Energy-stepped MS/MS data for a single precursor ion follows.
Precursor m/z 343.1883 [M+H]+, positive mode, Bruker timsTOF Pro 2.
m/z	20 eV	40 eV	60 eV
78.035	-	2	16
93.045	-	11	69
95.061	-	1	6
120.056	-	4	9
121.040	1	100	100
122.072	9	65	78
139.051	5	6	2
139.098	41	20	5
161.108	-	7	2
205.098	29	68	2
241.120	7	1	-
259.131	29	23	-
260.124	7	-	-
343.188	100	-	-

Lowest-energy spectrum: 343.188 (C17H23N6O2+) on top. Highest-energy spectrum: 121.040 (C6H5N2O+) on top.
{"fragments": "259.131 C12H15N6O+; 205.098 C11H13N2O2+; 139.098 C6H11N4+; 122.072 C6H8N3+; 121.040 C6H5N2O+; 93.045 C5H5N2+; 78.035 C5H4N+", "formula": "C17H22N6O2", "smiles": "CC(C)(C)C(=O)Nc1ccncc1C(=O)NC1CCCn2ncnc21"}
